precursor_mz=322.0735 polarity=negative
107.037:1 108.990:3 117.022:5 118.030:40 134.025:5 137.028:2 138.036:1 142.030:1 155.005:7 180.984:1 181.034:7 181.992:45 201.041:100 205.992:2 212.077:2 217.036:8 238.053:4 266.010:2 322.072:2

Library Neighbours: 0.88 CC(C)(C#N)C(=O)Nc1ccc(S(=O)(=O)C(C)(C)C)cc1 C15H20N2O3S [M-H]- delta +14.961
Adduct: [M-H]-
Candidate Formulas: C13H16F3NO3S (+1.5 ppm), C10H17F4NO4S (-2.1 ppm), C9H15FN5O5P (+4.0 ppm), C13H11F2N5O3 (-6.9 ppm), C12H18FNO6S (-9.6 ppm); 67 CHNOPSFCl formulas within 10 ppm
Formula: C13H16F3NO3S
Fragments: 181.992 C7H4NO3S-, 155.005 C6H5NO2S-, 118.030 C7H4NO-
Rdbe: 5
Smiles: CC(C)(C)S(=O)(=O)c1ccc(NC(=O)CC(F)(F)F)cc1
Instrument: Bruker timsTOF Pro 2
Collision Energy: 40 eV
Ccs: 170.4
